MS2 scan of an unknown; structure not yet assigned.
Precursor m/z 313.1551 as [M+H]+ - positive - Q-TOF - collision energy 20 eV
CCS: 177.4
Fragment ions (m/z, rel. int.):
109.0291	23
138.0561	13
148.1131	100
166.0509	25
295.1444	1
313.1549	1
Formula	C18H20N2O3
Groups	amide; benzene ring; furan
Smiles	c1cccc2c1CC(C)N(C(=O)CNC(=O)c1ccoc1C)C2
